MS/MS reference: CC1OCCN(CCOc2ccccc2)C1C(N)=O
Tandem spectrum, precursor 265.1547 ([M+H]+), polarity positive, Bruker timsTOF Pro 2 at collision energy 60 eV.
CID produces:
126.0919:56[C7H12NO+] 121.0656:73[C8H9O+] 112.0764:73[C6H10NO+] 103.0549:168[C8H7+] 99.0688:300[C5H9NO+] 98.0965:26[C6H12N+] 98.0606:274[C5H8NO+] 96.0822:28[C6H10N+] 93.0704:96[C7H9+] 91.0546:441[C7H7+] 84.0815:51[C5H10N+] 84.0449:434[C4H6NO+] 82.0654:103[C5H8N+] 80.0499:31[C5H6N+] 77.0394:999[C6H5+] 69.0583:27[C4H7N+] 68.0504:98[C4H6N+]
